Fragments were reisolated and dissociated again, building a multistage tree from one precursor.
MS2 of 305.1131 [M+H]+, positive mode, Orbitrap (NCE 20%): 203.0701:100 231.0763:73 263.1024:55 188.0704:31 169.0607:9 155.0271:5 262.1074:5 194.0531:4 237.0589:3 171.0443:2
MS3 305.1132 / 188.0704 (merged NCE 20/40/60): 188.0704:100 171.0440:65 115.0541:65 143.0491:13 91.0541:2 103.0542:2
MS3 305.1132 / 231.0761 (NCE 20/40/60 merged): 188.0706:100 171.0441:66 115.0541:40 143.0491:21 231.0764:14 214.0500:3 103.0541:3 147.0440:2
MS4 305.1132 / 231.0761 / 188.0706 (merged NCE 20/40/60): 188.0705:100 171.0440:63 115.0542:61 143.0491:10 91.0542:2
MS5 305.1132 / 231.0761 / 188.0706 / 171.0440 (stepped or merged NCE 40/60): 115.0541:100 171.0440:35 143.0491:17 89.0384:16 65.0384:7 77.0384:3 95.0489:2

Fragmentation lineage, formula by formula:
C15H17N2O5+, minus C4H7NO3 gives C11H10NO2+
C15H17N2O5+, minus C3H6O2 gives C12H11N2O3+, minus CHNO gives C11H10NO2+, minus H3N gives C11H7O2+
Q: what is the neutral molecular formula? C15H16N2O5. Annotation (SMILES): COC(=O)C1C2c3ccccc3OC1(C)NC(=O)N2C(C)=O.
